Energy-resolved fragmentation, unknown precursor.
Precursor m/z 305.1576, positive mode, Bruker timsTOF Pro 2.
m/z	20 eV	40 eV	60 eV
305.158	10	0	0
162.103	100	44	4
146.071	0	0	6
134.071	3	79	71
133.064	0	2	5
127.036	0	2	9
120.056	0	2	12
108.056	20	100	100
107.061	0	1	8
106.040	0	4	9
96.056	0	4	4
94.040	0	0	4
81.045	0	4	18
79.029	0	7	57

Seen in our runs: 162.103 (C9H12N3+) tops the low-energy scan, 108.056 (C5H6N3+) tops the high-energy scan.
adduct: [M+H]+
fragments: 162.103 C9H12N3+, 134.071 C7H8N3+, 120.056 C6H6N3+, 108.056 C5H6N3+, 81.045 C4H5N2+, 79.029 C4H3N2+
formula: C16H18F2N4
smiles: Fc1ccc(F)c(CNC2CCN(c3ncccn3)CC2)c1
name: N-[(2,5-difluorophenyl)methyl]-1-(pyrimidin-2-yl)piperidin-4-amine
